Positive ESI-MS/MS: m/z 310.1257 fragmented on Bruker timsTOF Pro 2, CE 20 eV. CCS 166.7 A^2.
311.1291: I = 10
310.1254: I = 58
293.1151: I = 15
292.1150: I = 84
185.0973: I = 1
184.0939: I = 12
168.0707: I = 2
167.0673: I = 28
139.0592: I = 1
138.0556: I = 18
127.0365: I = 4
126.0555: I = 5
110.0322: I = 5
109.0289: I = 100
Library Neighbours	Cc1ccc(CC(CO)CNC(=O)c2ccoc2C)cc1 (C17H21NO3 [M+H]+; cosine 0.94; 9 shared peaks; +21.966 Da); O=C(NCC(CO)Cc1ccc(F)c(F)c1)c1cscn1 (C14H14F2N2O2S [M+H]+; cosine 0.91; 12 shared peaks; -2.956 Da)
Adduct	[M+H]+
Formula	C16H17F2NO3
Smiles	Cc1ccoc1C(=O)NCC(CO)Cc1ccc(F)c(F)c1
